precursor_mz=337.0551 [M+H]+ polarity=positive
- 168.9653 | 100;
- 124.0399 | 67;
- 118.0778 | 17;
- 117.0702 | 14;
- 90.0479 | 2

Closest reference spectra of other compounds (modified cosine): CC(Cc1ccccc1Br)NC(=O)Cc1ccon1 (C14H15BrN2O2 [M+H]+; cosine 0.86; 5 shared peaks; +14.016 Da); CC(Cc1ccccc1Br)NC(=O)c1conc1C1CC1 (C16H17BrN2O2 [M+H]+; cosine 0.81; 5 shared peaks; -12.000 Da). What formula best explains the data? C15H17BrN2O2. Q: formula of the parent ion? C15H18BrN2O2+. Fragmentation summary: 168.9653 C7H6Br+; 124.0399 C6H6NO2+; 118.0778 C9H10+; 117.0702 C9H9+. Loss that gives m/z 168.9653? C8H12N2O2. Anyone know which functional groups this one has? amide, benzene ring, aryl bromide. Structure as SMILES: CCc1ocnc1C(=O)NCC(C)c1ccc(Br)cc1. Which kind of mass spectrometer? Bruker timsTOF Pro 2. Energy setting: 40 eV. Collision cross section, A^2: 164.3.
